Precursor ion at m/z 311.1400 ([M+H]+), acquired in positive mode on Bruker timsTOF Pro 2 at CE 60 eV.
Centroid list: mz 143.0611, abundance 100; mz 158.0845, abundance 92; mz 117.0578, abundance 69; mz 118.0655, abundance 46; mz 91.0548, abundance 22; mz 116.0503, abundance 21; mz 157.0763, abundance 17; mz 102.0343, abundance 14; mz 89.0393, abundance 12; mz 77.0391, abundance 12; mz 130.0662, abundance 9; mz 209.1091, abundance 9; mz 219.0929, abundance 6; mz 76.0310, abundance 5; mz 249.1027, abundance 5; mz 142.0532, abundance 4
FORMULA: C18H18N2O3
FRAGMENTS: 158.0845 C10H10N2+, 157.0763 C10H9N2+, 143.0611 C9H7N2+, 91.0548 C7H7+, 89.0393 C7H5+
SMILES: OCCOc1ccc(OCc2nc(C)c3ccccc3n2)cc1
